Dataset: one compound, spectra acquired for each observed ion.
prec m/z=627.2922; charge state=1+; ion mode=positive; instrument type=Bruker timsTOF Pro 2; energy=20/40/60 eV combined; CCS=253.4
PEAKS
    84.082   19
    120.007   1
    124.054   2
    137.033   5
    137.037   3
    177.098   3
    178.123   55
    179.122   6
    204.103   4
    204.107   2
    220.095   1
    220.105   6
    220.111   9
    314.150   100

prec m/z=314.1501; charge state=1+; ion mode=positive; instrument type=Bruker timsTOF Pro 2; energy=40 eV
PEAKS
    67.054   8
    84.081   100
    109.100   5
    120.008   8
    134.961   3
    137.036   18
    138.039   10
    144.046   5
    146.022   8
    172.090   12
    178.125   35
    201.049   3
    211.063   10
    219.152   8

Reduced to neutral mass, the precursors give 313.1425 from 627.2922 as [2M+H]+, 313.1428 from 314.1501 as [M+H]+.
Molecular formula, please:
C17H19N3O3
Give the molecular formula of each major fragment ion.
from the [M+H]+ precursor, 178.125 C11H16NO+; 137.036 C6H5N2O2+; 120.008 C6H2NO2+; 84.081 C5H10N+; 67.054 C5H7+
Common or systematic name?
5-(4-phenoxypiperidine-1-carbonyl)-1H-pyrrole-3-carboxamide
2D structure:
NC(=O)c1c[nH]c(C(=O)N2CCC(Oc3ccccc3)CC2)c1
